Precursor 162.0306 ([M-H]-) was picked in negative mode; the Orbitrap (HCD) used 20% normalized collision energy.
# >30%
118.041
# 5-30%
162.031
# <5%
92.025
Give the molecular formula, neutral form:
C7H5N3O2
SMILES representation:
n1ccn2cc(C(=O)O)cnc12
Record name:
IMIDAZO[1,2-A]PYRIMIDINE-6-CARBOXYLIC ACID
